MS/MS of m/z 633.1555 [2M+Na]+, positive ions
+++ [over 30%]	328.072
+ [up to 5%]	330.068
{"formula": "C14H15N3O3S", "instrument": "Bruker timsTOF Pro 2", "collision_energy": "20 eV", "ccs": "236.8"}
